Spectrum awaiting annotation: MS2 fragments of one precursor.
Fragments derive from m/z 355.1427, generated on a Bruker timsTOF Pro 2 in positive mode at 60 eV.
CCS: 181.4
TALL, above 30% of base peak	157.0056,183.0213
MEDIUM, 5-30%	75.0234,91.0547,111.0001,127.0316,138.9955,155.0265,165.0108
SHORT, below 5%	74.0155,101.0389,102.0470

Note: [M+H]+ assumed; M = 355.1427 - 1.0073 = 354.1354 Da.
Taking C17H23ClN2O4 from the 77 candidates at 10 ppm (+2.2 ppm error, RDBE 7).
Going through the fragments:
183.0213 C9H8ClO2+, loss of C8H16N2O2
165.0108 C9H6ClO+, loss of C8H18N2O3
157.0056 C7H6ClO2+, loss of C10H18N2O2
155.0265 C8H8ClO+, loss of C9H16N2O3
138.9955 C7H4ClO+, loss of C10H20N2O3
127.0316 C7H8Cl+, loss of C10H16N2O4
111.0001 C6H4Cl+, loss of C11H20N2O4
91.0547 C7H7+, loss of C10H17ClN2O4; benzyl/tropylium
75.0234 C6H3+, loss of C11H21ClN2O4
Interpreted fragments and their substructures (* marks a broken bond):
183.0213 *Cc1cc2c(cc1Cl)OCCO2
Result: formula C17H23ClN2O4, SMILES CNC(=O)C1(COC)CCCN1Cc1cc2c(cc1Cl)OCCO2
The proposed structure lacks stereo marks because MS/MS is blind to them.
